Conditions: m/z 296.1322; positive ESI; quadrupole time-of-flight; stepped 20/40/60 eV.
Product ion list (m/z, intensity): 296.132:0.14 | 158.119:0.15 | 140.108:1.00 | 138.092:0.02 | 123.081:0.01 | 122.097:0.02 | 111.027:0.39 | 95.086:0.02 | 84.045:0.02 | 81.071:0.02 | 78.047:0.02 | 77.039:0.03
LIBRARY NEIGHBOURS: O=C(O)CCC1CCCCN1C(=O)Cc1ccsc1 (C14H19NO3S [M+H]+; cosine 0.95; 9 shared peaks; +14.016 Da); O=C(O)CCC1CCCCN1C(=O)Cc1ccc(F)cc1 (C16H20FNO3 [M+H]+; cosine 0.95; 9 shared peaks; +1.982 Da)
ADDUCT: [M+H]+
CANDIDATE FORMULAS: C15H21NO3S (+2.4 ppm), C12H20ClF2N3O (-4.7 ppm), C9H22N5O2PS (+5.9 ppm); 21 CHNOPSFCl formulas within 10 ppm
FORMULA: C15H21NO3S
FRAGMENTS: 158.119 C8H16NO2+, 140.108 C8H14NO+, 111.027 C6H7S+
SMILES: O=C(O)CCC1CCCCN1C(=O)Cc1ccc(C)s1
